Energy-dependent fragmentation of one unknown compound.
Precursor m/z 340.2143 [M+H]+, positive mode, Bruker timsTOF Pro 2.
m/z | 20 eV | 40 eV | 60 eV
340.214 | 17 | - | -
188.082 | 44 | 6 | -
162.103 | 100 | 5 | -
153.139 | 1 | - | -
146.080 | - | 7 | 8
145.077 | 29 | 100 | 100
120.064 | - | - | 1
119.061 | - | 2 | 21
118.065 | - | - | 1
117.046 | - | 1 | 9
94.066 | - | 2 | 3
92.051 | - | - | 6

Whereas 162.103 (C9H12N3+) is the most intense fragment under gentle conditions, 145.077 (C9H9N2+) prevails under harsh ones.
Formula	C19H25N5O
Smiles	N(Cc1cn2c(C)cccc2n1)C(=O)NC(C)CCc1cccn1C
